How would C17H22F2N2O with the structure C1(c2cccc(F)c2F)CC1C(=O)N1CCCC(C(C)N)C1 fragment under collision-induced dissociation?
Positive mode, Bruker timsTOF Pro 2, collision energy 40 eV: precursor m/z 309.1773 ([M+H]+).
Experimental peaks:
112.1129	39	C7H14N+
127.0362	9	C7H5F2+
133.0456	25
151.0363	3	C9H5F2+
153.0519	55	C9H7F2+
161.0403	9	C10H6FO+
163.0361	52	C10H5F2+
181.0466	100	C10H7F2O+
191.0421	12
CCS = 171.5
